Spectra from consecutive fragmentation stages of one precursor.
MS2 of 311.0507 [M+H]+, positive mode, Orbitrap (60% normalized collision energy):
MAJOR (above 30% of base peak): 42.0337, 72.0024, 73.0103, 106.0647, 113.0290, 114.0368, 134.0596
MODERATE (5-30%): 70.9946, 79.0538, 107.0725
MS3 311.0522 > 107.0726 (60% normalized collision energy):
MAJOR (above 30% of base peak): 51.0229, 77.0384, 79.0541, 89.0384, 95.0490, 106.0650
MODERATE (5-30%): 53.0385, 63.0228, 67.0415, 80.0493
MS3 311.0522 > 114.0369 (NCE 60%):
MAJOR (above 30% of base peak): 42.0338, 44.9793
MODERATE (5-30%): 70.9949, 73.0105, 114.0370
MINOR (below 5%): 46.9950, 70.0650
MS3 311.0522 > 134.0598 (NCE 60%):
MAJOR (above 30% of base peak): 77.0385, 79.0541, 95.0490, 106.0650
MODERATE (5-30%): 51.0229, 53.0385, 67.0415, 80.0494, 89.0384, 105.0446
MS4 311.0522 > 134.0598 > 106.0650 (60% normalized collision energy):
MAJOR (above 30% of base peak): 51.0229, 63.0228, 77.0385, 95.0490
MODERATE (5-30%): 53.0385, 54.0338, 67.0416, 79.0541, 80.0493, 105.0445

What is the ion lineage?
C13H15N2O3S2+ -(C6H6NO3S2)-> C7H9N+
C13H15N2O3S2+ -(C8H7NO3S)-> C5H8NS+
C13H15N2O3S2+ -(C5H7NO2S2)-> C8H8NO+ -(CO)-> C7H8N+
Which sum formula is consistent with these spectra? C13H14N2O3S2. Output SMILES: O=S(=O)(Nc1ccc2c(c1)COC2)c1sc(C)nc1C.
